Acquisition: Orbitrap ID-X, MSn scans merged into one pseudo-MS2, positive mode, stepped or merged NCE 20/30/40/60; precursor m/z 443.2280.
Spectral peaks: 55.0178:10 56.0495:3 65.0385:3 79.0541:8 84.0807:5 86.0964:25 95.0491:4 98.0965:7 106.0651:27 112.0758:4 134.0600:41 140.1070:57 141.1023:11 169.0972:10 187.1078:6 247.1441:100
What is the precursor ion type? [M+H]+
Candidate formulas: C17H31N8O4P (+0.3 ppm), C23H30N4O5 (-2.0 ppm), C13H31ClF4N8O2 (+2.9 ppm), C19H26N10O3 (+4.0 ppm), C20H31FN4O6 (-4.6 ppm); 66 CHNOPSFCl formulas within 5 ppm
State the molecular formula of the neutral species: C23H30N4O5
Identify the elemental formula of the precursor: C23H31N4O5+
Hydrogen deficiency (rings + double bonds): 11
Which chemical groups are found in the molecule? amide; imide; urea; benzene ring; piperidine
Predicted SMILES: C1CCCCN1C(=O)C1CN(C(=O)CN2C(=O)NC(CC)(CC)C2=O)c2ccccc2O1
